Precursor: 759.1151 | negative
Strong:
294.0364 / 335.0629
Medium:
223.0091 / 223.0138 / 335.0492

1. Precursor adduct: [2M-H]-
2. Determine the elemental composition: C17H17ClN2O4S
3. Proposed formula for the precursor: C34H33Cl2N4O8S2-
4. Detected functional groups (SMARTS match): carboxylic acid; amide; benzene ring; thiazole; aryl chloride
5. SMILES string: O=C(O)c1csc(CNC(=O)C2(c3ccc(Cl)cc3)CCOCC2)n1
6. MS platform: Bruker timsTOF Pro 2
7. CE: 60 eV
8. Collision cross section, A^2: 263.0
